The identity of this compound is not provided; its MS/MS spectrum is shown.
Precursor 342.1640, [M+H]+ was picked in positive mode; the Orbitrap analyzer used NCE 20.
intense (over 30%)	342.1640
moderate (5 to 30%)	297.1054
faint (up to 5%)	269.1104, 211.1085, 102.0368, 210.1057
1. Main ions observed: 297.1054 C17H17N2OS+; 269.1104 C16H17N2S+; 102.0368 C4H8NS+
2. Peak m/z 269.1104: C16H17N2S+
3. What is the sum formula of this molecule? C19H23N3OS
4. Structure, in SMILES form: Cc1cccc(-c2nc3c(c(SCC(=O)N(C)C)n2)CCCC3)c1
